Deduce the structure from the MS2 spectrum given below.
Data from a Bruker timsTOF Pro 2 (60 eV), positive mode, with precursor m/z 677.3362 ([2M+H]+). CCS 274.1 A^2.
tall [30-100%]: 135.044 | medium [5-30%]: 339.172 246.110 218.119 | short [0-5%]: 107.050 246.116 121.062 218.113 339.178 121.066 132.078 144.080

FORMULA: C20H22N2O3
SMILES: c1ccccc1NC(=O)C1CCN(C(=O)c2cccc(OC)c2)CC1
NAME: 1-(3-methoxybenzoyl)-N-phenylpiperidine-4-carboxamide
